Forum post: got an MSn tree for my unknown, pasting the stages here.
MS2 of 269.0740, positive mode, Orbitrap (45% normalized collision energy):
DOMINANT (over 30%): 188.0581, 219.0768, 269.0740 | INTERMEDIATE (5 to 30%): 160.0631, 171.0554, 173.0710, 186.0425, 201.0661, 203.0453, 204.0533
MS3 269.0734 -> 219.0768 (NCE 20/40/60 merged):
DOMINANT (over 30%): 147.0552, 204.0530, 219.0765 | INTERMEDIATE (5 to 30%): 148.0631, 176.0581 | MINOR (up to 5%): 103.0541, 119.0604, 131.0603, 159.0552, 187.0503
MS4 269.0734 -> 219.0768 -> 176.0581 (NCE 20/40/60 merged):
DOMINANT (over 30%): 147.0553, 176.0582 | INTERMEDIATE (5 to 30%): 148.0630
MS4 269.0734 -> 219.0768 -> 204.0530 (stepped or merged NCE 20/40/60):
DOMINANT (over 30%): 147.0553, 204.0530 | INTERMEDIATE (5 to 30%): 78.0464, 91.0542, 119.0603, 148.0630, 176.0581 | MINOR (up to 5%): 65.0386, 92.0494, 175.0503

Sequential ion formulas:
C12H11F2N2O3+ -(CF2)-> C11H11N2O3+ -(C2H3O)-> C9H8N2O2+
C12H11F2N2O3+ -(CF2)-> C11H11N2O3+ -(CH3)-> C10H8N2O3+
Selected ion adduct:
[M+H]+
MolecularFormula:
C12H10F2N2O3
Annotation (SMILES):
COc1cc(-c2ccc(=O)[nH]n2)ccc1OC(F)F
Which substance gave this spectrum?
zardaverine
